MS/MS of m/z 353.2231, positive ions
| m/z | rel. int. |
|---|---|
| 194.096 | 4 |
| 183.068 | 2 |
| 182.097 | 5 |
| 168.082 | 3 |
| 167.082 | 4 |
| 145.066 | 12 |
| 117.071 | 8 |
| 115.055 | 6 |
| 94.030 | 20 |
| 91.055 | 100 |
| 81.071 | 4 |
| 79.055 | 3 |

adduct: [M+H]+
neutral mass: 352.2151
formula: C22H28N2O2
smiles: c1(C(=O)N2CCOCC23CCCC3)cccn1C(C)Cc1ccccc1
instrument: Bruker timsTOF Pro 2
collision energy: 60 eV
ccs: 179.7
